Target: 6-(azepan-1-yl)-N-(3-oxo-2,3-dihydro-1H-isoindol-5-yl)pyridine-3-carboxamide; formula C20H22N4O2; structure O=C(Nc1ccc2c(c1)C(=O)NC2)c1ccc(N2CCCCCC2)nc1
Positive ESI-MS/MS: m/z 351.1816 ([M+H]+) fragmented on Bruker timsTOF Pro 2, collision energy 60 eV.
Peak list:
281.103 11
224.083 4
203.119 100
175.124 7
175.050 6
161.072 4
147.056 17
135.057 5
133.040 99
132.068 5
132.045 9
131.061 6
121.041 88
119.061 4
118.054 6
107.062 4
105.046 19
98.098 16
93.046 20
78.035 29
Collision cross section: 187.9
